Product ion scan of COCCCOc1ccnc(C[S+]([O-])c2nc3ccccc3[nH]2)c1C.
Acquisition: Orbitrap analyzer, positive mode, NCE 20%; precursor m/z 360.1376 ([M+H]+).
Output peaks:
strong, above 30% of base peak: 195.1254 [C11H17NO2+] 242.0845 [C11H16NO3S+]
weak, below 5%: 73.0648 [C4H9O+] 119.0604 [C7H7N2+] 136.0758 [C8H10NO+] 150.0916 [C9H12NO+] 170.0272 [C7H8NO2S+] 210.1126
